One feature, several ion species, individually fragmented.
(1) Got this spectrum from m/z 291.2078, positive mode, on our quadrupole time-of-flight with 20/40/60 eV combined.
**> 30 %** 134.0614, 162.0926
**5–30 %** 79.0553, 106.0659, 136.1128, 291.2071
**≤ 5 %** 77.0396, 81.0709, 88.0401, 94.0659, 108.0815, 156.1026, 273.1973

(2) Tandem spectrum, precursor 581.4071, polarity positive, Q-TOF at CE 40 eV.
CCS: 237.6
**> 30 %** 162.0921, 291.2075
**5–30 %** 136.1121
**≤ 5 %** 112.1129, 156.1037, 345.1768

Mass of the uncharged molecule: 290.2005 from 291.2078 as [M+H]+, 290.1999 from 581.4071 as [2M+H]+.
1. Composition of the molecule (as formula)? C17H26N2O2
2. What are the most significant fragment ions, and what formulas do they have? from the [M+H]+ precursor, 162.0926 C10H12NO+, 136.1128 C9H14N+, 134.0614 C8H8NO+, 106.0659 C7H8N+, 79.0553 C6H7+
3. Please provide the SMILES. CN(C(=O)c1ccn(C)c1C1CCC1)C1CCCCC1O
